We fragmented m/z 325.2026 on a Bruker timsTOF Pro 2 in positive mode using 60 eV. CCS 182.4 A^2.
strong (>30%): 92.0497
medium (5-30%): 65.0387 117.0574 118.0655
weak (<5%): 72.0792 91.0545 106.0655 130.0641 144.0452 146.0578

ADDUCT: [M+H]+
FORMULA: C19H24N4O
FRAGMENTS: 118.0655 C8H8N+; 117.0574 C8H7N+; 92.0497 C6H6N+
RDBE: 10
GROUPS: amide, tertiary amine, pyridine
SMILES: CN(C)CCN(Cc1cccnc1)C(=O)C1CC1c1cccnc1
NAME: N-[2-(dimethylamino)ethyl]-2-(pyridin-3-yl)-N-[(pyridin-3-yl)methyl]cyclopropane-1-carboxamide
